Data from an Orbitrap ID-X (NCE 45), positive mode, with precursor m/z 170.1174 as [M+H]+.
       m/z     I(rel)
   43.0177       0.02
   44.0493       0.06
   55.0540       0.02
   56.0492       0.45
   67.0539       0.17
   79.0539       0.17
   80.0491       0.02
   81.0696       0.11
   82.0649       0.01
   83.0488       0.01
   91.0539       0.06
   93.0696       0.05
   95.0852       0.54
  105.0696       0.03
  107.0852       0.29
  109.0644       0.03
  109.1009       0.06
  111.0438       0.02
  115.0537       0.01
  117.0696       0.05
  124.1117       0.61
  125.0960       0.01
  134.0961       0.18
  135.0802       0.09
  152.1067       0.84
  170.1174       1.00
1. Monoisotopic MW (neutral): 169.1103
2. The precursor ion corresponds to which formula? C9H16NO2+
3. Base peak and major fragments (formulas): 152.1067 C9H14NO+; 124.1117 C8H14N+; 95.0852 C7H11+
4. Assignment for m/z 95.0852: C7H11+
5. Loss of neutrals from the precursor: H2O (water) to 152.1067, CH2O2 (formic acid (or H2O + CO)) to 124.1117
6. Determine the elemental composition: C9H15NO2
7. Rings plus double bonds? 3
8. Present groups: carboxylic acid, secondary amine, piperidine
9. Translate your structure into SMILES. C12CCCC(CNC1)C2C(=O)O
